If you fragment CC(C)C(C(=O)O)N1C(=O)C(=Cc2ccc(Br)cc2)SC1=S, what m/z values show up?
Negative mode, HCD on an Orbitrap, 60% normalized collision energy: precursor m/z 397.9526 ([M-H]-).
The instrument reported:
strong (>30%): 57.975 [CNS-]
medium (5-30%): 41.998 [CNO-] 78.918 [Br-]
